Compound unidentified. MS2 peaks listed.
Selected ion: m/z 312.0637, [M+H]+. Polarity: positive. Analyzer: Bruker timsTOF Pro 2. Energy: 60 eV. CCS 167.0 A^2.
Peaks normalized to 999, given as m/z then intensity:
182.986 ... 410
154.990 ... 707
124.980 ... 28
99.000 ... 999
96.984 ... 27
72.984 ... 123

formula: C14H14ClNO5
groups: carboxylic acid; amide; benzene ring; piperidine; aryl chloride
smiles: O=C(O)C1CCCN(C(=O)c2cc(Cl)c3c(c2)OCO3)C1
